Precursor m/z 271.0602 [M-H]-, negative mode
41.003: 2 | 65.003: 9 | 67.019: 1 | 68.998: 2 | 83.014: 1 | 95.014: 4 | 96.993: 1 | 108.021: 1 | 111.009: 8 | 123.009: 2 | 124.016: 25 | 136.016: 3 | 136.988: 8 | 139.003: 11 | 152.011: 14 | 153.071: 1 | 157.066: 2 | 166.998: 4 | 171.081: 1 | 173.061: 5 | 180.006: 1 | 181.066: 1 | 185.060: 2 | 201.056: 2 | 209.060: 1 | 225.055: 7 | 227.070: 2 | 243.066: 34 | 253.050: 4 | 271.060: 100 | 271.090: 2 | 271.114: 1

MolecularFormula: C15H12O5. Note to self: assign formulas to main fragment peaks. 243.066 C14H11O4-; 152.011 C7H4O4-; 139.003 C6H3O4-; 124.016 C6H4O3-; 111.009 C5H3O3-. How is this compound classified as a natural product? Shikimates and Phenylpropanoids / Flavonoids / Flavanones. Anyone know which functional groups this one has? ketone; phenol; benzene ring. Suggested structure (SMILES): Oc1cc2c(c(O)c1O)C(=O)CC(c1ccccc1)O2. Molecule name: (2S)-dihydrobaicalein. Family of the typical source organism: Rhytismataceae. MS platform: Orbitrap ID-X. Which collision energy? merged NCE 20/45/60.
